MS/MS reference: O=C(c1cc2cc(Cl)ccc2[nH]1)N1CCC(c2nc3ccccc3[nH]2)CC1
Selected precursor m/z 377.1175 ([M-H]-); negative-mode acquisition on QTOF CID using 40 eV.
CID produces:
over 30%:
200.120 [C12H14N3-]
5 to 30%:
150.012 [C8H5ClN-]	171.092 [C11H11N2-]	193.017 [C9H6ClN2O-]	377.118 [C21H18ClN4O-]
up to 5%:
183.092 [C12H11N2-]	198.104 [C12H12N3-]
Collision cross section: 189.6
